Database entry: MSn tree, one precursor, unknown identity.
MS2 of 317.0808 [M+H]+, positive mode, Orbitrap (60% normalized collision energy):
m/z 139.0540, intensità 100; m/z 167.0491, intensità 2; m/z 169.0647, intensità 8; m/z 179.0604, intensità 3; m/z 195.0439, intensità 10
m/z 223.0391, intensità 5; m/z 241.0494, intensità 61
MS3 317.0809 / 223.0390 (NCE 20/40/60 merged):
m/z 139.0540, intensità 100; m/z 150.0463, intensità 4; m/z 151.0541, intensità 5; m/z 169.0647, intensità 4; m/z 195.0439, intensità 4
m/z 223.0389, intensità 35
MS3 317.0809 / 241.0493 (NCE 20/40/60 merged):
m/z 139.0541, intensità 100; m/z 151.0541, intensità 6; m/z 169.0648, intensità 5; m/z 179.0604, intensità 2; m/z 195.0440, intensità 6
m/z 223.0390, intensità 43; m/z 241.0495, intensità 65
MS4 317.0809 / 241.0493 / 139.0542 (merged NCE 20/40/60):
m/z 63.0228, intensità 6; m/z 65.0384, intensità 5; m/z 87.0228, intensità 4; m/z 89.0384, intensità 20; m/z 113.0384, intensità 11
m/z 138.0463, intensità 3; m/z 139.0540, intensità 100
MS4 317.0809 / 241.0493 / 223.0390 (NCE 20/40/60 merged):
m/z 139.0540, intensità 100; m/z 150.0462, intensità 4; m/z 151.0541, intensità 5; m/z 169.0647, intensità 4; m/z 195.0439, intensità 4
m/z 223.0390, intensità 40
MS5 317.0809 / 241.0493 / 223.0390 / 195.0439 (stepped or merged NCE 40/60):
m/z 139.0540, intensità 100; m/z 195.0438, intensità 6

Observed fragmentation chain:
C20H13O4+, minus C6H6O gives C14H7O3+
C20H13O4+, minus C6H4 gives C14H9O4+, minus H2O gives C14H7O3+, minus CO gives C13H7O2+
- Identify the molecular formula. C20H12O4
- Suggested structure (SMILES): O=C(Oc1ccccc1)c1cc2c(ccc3ccccc32)oc1=O
